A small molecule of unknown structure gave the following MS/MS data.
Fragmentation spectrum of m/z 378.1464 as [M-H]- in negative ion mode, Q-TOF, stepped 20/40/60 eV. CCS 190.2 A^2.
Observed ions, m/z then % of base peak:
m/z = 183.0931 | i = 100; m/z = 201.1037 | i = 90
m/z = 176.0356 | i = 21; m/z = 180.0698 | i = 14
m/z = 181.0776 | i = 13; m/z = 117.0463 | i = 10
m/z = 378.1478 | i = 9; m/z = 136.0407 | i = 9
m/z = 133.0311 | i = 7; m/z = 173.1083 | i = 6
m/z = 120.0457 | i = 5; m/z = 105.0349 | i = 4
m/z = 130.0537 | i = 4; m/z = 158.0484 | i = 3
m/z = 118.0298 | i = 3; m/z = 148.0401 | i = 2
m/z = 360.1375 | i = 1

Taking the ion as [M-H]-, the neutral mass is 378.1464 + 1.0073 = 379.1537 Da.
Got 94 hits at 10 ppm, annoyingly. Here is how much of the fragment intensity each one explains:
C14H21N9O2S -0.6 ppm, 100%
C21H21N3O4 +1.2 ppm, 100%
C18H22FN3O5 -1.8 ppm, 100%
Rather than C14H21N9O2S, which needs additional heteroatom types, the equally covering C21H21N3O4 is selected (+1.2 ppm, RDBE 13).
Assigned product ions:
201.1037 C12H13N2O-, loss of C9H7NO3
183.0931 C12H11N2-, loss of C9H9NO4
181.0776 C12H9N2-, loss of C9H11NO4
180.0698 C12H8N2-, loss of C9H12NO4
176.0356 C9H6NO3-, loss of C12H14N2O
Product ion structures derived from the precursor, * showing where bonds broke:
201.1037 *N1c2ccccc2NC(=O)C12CCCC2
176.0356 *C(=O)COc1ccccc1C(N)=O
Result: 2-(2-oxo-2-{3'-oxo-3',4'-dihydro-1'H-spiro[cyclopentane-1,2'-quinoxalin]-1'-yl}ethoxy)benzamide | C21H21N3O4 | c1ccc(OCC(=O)N2c3ccccc3NC(=O)C23CCCC3)c(C(N)=O)c1
